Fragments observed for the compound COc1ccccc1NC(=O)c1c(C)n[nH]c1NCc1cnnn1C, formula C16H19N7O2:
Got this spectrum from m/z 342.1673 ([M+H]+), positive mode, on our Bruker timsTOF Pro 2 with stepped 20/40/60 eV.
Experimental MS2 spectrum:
mz 81.0459, h 0.06, id C4H5N2+; mz 95.0609, h 0.18, id C5H7N2+; mz 105.0453, h 0.13; mz 107.0484, h 0.07, id C7H7O+; mz 108.0562, h 0.03, id C5H6N3+; mz 109.0401, h 0.12, id C5H5N2O+; mz 122.0719, h 1.00, id C6H8N3+; mz 124.0513, h 0.08, id C5H6N3O+; mz 136.0512, h 0.57, id C6H6N3O+; mz 148.0512, h 0.04; mz 150.0669, h 0.10; mz 163.0989, h 0.68; mz 191.0936, h 0.28; mz 219.1001, h 0.12, id C9H11N6O+; mz 314.1619, h 0.06; mz 342.1683, h 0.07, id C16H20N7O2+
